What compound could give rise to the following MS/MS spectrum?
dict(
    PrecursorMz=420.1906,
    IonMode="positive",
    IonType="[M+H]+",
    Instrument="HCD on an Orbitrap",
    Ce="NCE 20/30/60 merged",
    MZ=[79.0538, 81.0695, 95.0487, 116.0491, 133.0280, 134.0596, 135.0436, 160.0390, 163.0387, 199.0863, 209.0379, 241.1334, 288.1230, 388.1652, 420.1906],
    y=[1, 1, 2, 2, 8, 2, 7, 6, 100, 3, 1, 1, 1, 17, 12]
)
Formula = C24H25N3O4
Rdbe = 14
Groups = ester, amide, methoxy, benzene ring, piperidine
Smiles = COC(=O)c1ccccc1C(=O)N1CCCC(Cc2nc(-c3ccccc3C)no2)C1
